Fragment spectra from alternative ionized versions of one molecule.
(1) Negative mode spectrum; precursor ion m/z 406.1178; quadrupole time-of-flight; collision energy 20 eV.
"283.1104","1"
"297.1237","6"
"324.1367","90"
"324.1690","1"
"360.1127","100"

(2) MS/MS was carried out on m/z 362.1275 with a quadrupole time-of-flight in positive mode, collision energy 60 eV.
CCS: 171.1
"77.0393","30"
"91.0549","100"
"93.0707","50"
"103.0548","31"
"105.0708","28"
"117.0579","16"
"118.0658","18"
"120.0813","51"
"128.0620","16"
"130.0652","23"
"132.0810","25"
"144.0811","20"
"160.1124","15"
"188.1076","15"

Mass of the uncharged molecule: 361.1196 from 406.1178 as [M+HCOO]-, 361.1202 from 362.1275 as [M+H]+.
Question: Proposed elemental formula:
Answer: C18H20ClN3O3
Question: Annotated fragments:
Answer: from the [M+HCOO]- precursor, 360.1127 C18H19ClN3O3-, 324.1367 C18H18N3O3-, 297.1237 C17H17N2O3-
Question: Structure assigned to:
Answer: 2-(5-chloro-3-methyl-1,2-oxazol-4-yl)-N-({4-[(2-oxopyrrolidin-1-yl)methyl]phenyl}methyl)acetamide
Question: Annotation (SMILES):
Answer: Cc1noc(Cl)c1CC(=O)NCc1ccc(CN2CCCC2=O)cc1
